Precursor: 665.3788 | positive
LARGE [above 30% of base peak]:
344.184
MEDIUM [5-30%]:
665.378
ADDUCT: [2M+Na]+
NEUTRAL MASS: 321.1940
FORMULA: C18H27NO4
FRAGMENTS: 344.184 C18H27NNaO4+
INSTRUMENT: Bruker timsTOF Pro 2
COLLISION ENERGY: 20 eV
CCS: 277.5
